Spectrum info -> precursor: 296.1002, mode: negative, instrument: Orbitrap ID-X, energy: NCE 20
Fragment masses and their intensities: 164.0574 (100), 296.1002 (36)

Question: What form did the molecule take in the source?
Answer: [M-H]-
Question: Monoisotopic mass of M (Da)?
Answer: 297.1073
Question: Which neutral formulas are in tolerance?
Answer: C11H15N5O5 (+0.5 ppm), C13H25Cl2NS (-3.4 ppm), C12H11N9O (-4.0 ppm), C12H22ClFNO2P (+4.7 ppm); 16 CHNOPSFCl formulas within 5 ppm
Question: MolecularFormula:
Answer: C11H15N5O5
Question: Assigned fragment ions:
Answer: 164.0574 C6H6N5O-
Question: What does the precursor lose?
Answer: C5H8O4 (an anhydropentose) to 164.0574
Question: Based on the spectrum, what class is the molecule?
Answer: Nucleosides, nucleotides, and analogues / Purine nucleosides
Question: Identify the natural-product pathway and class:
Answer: Carbohydrates / Nucleosides
Question: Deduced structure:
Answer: CNc1nc(=O)c2ncn(C3OC(CO)C(O)C3O)c2[nH]1
Question: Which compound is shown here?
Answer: N2-methyl-guanosine
